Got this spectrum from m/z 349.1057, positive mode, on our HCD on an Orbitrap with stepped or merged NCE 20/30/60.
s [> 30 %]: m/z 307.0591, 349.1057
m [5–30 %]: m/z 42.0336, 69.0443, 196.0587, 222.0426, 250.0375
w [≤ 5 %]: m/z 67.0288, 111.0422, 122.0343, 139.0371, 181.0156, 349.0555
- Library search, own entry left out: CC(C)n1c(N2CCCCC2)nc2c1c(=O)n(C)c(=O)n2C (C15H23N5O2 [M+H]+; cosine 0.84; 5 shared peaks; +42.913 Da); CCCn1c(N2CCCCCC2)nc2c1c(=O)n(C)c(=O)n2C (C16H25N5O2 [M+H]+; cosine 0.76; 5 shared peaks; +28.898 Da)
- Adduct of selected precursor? [M+H]+
- Possible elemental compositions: C16H17ClN4O3 (-1.4 ppm), C13H26ClFO3S2 (-3.4 ppm), C12H23F2O5PS (+3.5 ppm), C9H23Cl2N6O2P (-3.7 ppm), C8H22FN6O2PS2 (+4.9 ppm); 55 CHNOPSFCl formulas within 5 ppm
- What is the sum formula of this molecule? C16H17ClN4O3
- Rings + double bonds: 10
- Structural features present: benzene ring, imidazole, pyrimidine, aryl chloride
- Identify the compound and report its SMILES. CC(C)n1c(Oc2ccccc2Cl)nc2c1c(=O)n(C)c(=O)n2C
- Name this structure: 8-(2-chlorophenoxy)-7-isopropyl-1,3-dimethyl-3,7-dihydro-1H-purine-2,6-dione
